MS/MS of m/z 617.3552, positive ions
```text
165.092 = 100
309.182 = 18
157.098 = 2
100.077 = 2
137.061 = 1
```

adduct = [2M+H]+
formula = C16H24N2O4
fragments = 309.182 C16H25N2O4+; 165.092 C10H13O2+
smiles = CCOc1cc(CNC(=O)C2NCCOC2C)ccc1OC
instrument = Bruker timsTOF Pro 2
collision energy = 40 eV
ccs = 230.6
